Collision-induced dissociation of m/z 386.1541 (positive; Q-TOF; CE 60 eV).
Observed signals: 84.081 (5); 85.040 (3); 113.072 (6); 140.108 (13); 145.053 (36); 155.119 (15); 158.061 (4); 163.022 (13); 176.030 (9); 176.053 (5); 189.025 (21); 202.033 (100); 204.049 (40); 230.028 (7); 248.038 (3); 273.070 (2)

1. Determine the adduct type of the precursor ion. [M+H]+
2. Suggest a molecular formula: C20H23N3O3S
3. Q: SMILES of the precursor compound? CCN1CCN(C(=O)c2cnc(-c3ccc4c(c3)CCO4)s2)C(C)(C)C1=O
4. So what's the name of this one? 4-[2-(2,3-dihydro-1-benzofuran-5-yl)-1,3-thiazole-5-carbonyl]-1-ethyl-3,3-dimethylpiperazin-2-one
